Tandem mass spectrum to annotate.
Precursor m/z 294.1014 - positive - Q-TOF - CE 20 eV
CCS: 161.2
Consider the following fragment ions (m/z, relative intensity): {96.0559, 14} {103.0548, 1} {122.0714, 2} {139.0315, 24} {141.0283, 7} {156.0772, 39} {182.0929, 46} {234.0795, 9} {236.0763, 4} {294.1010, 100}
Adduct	[M+H]+
Formula	C14H16ClN3O2
Groups	ester; methoxy; aniline nitrogen; benzene ring; pyrazole; aryl chloride
Smiles	COC(=O)Cn1ccc(NC(C)c2ccccc2Cl)n1
